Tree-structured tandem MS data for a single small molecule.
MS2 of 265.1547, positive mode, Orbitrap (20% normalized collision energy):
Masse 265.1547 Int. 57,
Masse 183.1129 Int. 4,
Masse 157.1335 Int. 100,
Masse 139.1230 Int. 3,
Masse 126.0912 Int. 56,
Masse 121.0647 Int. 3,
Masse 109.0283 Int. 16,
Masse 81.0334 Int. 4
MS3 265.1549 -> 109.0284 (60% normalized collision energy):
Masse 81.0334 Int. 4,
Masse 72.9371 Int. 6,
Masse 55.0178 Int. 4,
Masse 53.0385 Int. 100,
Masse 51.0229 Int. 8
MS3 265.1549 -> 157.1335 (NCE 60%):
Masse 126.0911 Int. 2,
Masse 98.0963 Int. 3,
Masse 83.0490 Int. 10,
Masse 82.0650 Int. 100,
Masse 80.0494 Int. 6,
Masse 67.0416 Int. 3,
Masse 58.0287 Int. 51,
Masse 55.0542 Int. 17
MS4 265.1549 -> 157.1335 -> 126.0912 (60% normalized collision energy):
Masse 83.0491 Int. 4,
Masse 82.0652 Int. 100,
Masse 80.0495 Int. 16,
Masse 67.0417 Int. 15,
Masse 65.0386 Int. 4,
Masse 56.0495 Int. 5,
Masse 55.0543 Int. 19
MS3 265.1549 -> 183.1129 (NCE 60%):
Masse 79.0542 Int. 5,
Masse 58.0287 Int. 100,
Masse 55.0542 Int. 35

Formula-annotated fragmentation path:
C14H21N2O3+ -(C8H16N2O)-> C6H5O2+
C14H21N2O3+ -(C6H4O2)-> C8H17N2O+ -(CH5N)-> C7H12NO+
C14H21N2O3+ -(C5H6O)-> C9H15N2O2+
What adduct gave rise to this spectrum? [M+H]+. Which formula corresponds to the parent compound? C14H20N2O3. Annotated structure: CNC(=O)CC1CCN(C(=O)Cc2ccoc2)CC1.
